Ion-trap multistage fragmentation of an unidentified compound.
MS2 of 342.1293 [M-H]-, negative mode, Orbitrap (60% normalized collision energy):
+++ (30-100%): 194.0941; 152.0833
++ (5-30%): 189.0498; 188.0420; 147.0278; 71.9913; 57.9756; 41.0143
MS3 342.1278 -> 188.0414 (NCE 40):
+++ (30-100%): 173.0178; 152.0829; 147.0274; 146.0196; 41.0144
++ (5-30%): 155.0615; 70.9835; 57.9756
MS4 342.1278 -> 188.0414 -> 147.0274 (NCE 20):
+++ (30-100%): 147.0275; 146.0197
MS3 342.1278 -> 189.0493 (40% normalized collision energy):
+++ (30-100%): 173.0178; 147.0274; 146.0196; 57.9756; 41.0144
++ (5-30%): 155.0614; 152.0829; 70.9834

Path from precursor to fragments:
C18H20N3O2S- -(C8H12NO2)-> C10H8N2S- -(CHN2)-> C9H7S-
C18H20N3O2S- -(C8H11NO2)-> C10H9N2S-
{"formula": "C18H21N3O2S", "smiles": "CC(=O)N1CCC(C(=O)Nc2nc(-c3ccccc3C)cs2)CC1"}
